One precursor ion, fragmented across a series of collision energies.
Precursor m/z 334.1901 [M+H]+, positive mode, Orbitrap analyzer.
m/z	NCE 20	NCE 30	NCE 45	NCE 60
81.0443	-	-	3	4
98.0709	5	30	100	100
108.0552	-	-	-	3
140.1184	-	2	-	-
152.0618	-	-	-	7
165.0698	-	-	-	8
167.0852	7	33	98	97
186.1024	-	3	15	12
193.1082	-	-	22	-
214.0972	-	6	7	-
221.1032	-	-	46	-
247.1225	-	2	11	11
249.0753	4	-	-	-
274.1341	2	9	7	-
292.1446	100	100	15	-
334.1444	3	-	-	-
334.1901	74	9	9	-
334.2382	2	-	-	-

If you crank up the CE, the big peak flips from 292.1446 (C18H18N3O+) to 98.0709 (C4H8N3+).
Major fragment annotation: 292.1446 C18H18N3O+; 186.1024 C11H12N3+; 167.0852 C13H11+; 98.0709 C4H8N3+. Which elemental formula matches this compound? C21H23N3O. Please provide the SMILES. Cc1cc(NC(=O)C(c2ccccc2)c2ccccc2)n(C(C)C)n1.
